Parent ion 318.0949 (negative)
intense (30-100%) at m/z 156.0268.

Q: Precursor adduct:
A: [M-H]-
Q: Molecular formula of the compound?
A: C17H15F2NO3
Q: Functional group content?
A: carboxylic acid, amide, benzene ring, aryl fluoride
Q: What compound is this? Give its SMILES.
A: CC(CNC(=O)c1cc(F)cc(F)c1)(C(=O)O)c1ccccc1
Q: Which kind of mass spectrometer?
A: Bruker timsTOF Pro 2
Q: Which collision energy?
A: 20 eV
Q: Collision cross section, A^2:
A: 171.8
